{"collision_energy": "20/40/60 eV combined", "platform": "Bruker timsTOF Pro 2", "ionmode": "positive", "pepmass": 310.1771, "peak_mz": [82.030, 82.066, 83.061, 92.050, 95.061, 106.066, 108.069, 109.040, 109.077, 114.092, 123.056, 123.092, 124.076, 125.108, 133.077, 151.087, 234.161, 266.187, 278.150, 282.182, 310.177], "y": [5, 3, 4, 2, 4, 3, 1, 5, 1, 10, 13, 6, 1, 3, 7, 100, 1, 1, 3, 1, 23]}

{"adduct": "[M+H]+", "candidate_formulas": "C15H23N3O4 (+3.1 ppm), C9H24N7O3P (+6.5 ppm), C20H23NO2 (-9.9 ppm); 21 CHNOPSFCl formulas within 10 ppm", "formula": "C15H23N3O4", "precursor_ion": "C15H24N3O4+", "smiles": "COCC1(C(=O)O)CCCN1C(=O)c1cn(C)nc1C(C)C"}
